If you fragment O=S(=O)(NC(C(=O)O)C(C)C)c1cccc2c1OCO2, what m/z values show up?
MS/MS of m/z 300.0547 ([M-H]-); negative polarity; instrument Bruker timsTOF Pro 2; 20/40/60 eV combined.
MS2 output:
dominant (30-100%): 91.0195 [C6H3O-], 184.9911 [C7H5O4S-], 200.0023 [C7H6NO4S-], 300.0547 [C12H14NO6S-] | intermediate (5-30%): 77.9663 [NO2S-], 121.0299 [C7H5O2-], 123.0094 | minor (0-5%): 108.0215 [C6H4O2-]
